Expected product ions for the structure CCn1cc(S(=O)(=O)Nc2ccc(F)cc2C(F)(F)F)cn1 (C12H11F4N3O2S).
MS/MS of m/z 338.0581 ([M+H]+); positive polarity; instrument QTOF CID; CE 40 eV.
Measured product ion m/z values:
HIGH, >30%	96.069 [C5H8N2+]	179.036
MID, 5-30%	81.045	159.027	178.028 [C7H4F4N+]	206.053
LOW, <5%	95.062
CCS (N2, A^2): 167.4
